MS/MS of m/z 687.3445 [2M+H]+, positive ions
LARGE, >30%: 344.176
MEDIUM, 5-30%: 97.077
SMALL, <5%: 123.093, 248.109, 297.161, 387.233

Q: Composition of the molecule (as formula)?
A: C14H25N5O3S
Q: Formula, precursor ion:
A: C28H51N10O6S2+
Q: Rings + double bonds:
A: 5
Q: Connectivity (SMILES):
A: Cc1c(C(C)NC(=O)NC2CCN(S(C)(=O)=O)CC2)cnn1C
Q: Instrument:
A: Bruker timsTOF Pro 2
Q: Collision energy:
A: 20 eV
Q: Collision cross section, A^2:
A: 242.7
